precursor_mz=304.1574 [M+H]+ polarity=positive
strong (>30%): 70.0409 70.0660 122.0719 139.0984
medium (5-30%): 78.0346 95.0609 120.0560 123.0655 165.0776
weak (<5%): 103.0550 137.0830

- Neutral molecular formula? C15H18FN5O
- Proposed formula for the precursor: C15H19FN5O+
- Fragment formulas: 139.0984 C6H11N4+; 70.0660 C4H8N+; 70.0409 C2H4N3+
- Structural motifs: urea; benzene ring; pyrrolidine; aryl fluoride
- Structure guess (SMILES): c1nc(C2CCCN2C(=O)NCCc2ccc(F)cc2)n[nH]1
- Instrument: Bruker timsTOF Pro 2
- CE: 40 eV
- Collision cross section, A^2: 164.8
